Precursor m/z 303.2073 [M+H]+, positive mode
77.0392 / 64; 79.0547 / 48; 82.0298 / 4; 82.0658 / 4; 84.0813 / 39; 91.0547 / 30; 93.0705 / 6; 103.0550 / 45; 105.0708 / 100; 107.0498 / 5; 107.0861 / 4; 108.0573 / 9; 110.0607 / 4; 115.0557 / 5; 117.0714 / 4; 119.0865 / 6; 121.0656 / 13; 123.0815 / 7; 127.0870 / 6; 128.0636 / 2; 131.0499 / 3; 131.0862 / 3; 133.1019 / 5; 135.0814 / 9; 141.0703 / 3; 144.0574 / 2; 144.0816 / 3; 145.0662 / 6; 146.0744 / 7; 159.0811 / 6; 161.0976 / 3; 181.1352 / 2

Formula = C18H26N2O2
Fragments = 105.0708 C8H9+, 103.0550 C8H7+, 84.0813 C5H10N+, 79.0547 C6H7+, 77.0392 C6H5+
Diagnostic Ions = 84.0813 = tetrahydropyridinium (piperidine type), 77.0392 = phenyl
Smiles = Cc1ccc(C)c(OC2CCN(C(=O)NCC3CC3)CC2)c1
Instrument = Bruker timsTOF Pro 2
Collision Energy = 60 eV
Ccs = 181.8
